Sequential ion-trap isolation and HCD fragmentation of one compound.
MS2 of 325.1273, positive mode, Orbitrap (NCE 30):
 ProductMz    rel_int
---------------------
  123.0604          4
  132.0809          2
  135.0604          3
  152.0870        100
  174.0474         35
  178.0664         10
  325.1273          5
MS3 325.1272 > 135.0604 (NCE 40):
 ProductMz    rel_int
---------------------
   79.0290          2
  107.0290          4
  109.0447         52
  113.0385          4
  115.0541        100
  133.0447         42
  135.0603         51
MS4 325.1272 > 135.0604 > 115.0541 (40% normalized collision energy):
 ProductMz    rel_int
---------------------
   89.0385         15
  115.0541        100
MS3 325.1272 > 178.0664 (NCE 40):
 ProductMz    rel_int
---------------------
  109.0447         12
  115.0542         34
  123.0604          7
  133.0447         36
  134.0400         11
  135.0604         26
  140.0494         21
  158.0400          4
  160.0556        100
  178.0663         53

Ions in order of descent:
C15H16F3N4O+ -(C6H8F2N4O)-> C9H8F+ -(FH)-> C9H7+
C15H16F3N4O+ -(C5H7F2N3)-> C10H9FNO+
{"adduct": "[M+H]+", "formula": "C15H15F3N4O", "smiles": "O=C(Nc1ccn(CC(F)F)n1)N1CCc2cc(F)ccc2C1"}
